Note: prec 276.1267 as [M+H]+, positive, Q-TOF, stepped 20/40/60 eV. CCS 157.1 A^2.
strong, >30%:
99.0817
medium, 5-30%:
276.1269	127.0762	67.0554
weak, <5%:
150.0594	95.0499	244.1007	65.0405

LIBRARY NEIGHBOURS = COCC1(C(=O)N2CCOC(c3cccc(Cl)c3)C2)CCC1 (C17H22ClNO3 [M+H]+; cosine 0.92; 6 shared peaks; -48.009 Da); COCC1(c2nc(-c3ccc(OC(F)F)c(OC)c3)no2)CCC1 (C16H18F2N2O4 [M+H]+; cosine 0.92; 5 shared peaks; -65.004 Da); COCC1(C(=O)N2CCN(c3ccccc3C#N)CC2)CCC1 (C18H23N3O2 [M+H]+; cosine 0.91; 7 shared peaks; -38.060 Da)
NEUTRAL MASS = 275.1191
FORMULA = C12H21NO4S
PRECURSOR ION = C12H22NO4S+
FRAGMENTS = 127.0762 C7H11O2+; 99.0817 C6H11O+; 67.0554 C5H7+
GROUPS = amide; sulfone; methoxy
SMILES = COCC1(C(=O)N2CCCS(=O)(=O)CC2)CCC1
NAME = 4-[1-(methoxymethyl)cyclobutanecarbonyl]-1lambda6,4-thiazepane-1,1-dione
